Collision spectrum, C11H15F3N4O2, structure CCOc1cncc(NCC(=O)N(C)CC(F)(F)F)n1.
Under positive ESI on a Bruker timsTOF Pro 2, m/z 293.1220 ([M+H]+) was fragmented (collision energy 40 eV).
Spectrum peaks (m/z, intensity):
95.0244 4 C4H3N2O+
96.0559 7 C4H6N3+
124.0509 100 C5H6N3O+
152.0462 9 C6H6N3O2+
152.0822 6 C7H10N3O+
CCS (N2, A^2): 166.5
